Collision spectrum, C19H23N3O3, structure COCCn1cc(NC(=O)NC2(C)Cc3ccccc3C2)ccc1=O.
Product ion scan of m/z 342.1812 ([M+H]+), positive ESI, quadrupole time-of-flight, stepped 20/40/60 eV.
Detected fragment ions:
Major (30-100%): [163.0509	342.1816	195.0771]
Moderate (5-30%): [119.0244	137.0713	135.0558	131.0861]
Minor (0-5%): [145.0401	137.0351	169.0976	91.0296	93.0463	91.0543	212.1030]
CCS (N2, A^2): 184.5
